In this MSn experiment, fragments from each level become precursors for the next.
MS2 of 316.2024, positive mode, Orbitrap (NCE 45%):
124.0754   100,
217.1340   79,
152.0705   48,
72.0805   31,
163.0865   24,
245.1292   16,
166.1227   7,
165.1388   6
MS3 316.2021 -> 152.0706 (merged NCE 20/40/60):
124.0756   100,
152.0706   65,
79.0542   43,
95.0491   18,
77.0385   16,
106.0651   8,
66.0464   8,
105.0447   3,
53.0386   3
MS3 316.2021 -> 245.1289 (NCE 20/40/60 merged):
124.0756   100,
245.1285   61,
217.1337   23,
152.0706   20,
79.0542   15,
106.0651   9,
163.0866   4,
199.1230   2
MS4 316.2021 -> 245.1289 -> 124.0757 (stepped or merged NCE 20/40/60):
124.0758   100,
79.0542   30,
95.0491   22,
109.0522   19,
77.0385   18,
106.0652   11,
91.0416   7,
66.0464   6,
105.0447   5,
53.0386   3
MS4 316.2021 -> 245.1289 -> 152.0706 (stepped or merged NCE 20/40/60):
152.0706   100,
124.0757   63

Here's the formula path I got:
C18H26N3O2+ -(C10H16N2)-> C8H10NO2+
C18H26N3O2+ -(C4H9N)-> C14H17N2O2+ -(C7H7NO)-> C7H10NO+
C18H26N3O2+ -(C4H9N)-> C14H17N2O2+ -(C6H7N)-> C8H10NO2+
1. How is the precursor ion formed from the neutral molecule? [M+H]+
2. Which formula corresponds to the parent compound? C18H25N3O2
3. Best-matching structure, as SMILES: CCc1ccnc(C(=O)N2CCC(C(=O)N3CCCC3)CC2)c1
4. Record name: 4-ethyl-2-[4-(pyrrolidine-1-carbonyl)piperidine-1-carbonyl]pyridine
